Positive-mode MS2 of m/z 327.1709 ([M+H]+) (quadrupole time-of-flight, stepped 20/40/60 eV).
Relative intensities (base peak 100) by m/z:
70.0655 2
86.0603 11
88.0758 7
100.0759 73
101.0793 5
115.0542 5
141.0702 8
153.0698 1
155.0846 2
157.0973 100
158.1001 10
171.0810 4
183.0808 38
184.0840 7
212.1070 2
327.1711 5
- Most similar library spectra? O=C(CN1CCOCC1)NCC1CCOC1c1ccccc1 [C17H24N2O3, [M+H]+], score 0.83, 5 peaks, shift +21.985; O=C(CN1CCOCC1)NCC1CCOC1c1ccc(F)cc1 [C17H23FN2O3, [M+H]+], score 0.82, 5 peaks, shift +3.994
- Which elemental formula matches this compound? C19H22N2O3
- Assigned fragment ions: 183.0808 C13H11O+, 171.0810 C12H11O+, 157.0973 C7H13N2O2+, 141.0702 C11H9+, 115.0542 C9H7+, 100.0759 C5H10NO+, 88.0758 C4H10NO+, 86.0603 C4H8NO+
- Any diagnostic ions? 100.0759 = methylene-morpholinium
- Annotation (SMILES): O=C(CN1CCc2cc(-c3ccccc3)oc2C1)N1CCOCC1
